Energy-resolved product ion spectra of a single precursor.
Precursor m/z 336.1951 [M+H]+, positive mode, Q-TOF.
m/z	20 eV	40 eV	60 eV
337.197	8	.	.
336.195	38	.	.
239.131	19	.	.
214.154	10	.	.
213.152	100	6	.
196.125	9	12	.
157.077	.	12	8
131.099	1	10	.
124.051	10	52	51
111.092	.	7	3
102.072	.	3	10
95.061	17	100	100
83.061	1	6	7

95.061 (C5H7N2+) becomes the base peak at high energy, while 213.152 (C10H18FN4+) holds that role at low energy.
{"formula": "C15H22FN7O", "smiles": "Cn1ccnc1CN1CC(F)CC1CNC(=O)Nc1ccnn1C"}
